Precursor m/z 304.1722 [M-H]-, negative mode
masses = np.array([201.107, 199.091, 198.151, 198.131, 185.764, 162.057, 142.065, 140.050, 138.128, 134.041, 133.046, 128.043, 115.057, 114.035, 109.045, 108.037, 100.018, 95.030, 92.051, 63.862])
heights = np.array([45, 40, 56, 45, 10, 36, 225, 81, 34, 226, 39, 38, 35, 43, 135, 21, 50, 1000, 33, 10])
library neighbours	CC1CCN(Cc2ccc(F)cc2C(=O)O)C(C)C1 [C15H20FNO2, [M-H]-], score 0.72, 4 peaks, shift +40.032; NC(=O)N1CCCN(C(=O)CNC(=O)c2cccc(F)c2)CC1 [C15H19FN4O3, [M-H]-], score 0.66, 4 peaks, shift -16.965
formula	C18H24FNO2
smiles	CC1CCC(N(Cc2ccc(F)cc2C(=O)O)C2CC2)CC1
instrument	Bruker timsTOF Pro 2
collision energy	60 eV
ccs	175.8
